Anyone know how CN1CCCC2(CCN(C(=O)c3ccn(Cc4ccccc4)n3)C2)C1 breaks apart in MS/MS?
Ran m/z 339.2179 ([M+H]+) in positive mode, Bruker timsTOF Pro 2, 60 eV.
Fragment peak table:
LARGE, >30%	91.054 [C7H7+]
MEDIUM, 5-30%	130.065 / 157.076 [C10H9N2+] / 185.071 [C11H9N2O+]
SMALL, <5%	65.039 [C5H5+] / 140.050 [C10H6N+] / 158.060
